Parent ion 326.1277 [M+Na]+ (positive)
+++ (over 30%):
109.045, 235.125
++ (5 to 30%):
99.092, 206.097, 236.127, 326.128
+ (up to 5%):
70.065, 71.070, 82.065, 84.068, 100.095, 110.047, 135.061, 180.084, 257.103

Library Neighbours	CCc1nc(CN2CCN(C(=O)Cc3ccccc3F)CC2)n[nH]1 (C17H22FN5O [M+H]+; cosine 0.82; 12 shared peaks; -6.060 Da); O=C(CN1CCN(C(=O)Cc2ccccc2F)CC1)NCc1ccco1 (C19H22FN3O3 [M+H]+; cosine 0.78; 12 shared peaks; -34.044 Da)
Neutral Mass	303.1383
Formula	C16H18FN3O2
Fragments	235.125 C13H16FN2O+, 109.045 C7H6F+, 99.092 C5H11N2+, 70.065 C4H8N+
Groups	amide, tertiary amine, benzene ring, piperazine, aryl fluoride
Smiles	O=C(Cc1ccccc1F)N1CCN(Cc2ccon2)CC1
Instrument	Bruker timsTOF Pro 2
Collision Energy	stepped 20/40/60 eV
Ccs	164.4
